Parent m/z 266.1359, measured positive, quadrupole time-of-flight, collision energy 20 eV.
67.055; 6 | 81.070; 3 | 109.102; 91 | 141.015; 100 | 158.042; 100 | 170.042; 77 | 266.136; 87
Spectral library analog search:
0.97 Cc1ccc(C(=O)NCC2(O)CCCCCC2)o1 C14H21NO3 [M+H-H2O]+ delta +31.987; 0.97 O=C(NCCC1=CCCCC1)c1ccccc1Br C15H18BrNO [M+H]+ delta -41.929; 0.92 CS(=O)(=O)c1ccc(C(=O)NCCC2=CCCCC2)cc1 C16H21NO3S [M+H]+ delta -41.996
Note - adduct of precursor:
[M+H-H2O]+
Which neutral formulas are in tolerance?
C12H20F3NO3 (-1.2 ppm), C15H19F2NO2 (+2.8 ppm), C18H18FNO (+6.9 ppm); 19 CHNOPSFCl formulas within 10 ppm
Which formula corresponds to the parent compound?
C15H19F2NO2
Unsaturation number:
6
Compound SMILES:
CC1(CNC(=O)c2cccc(F)c2F)CCCCC1O
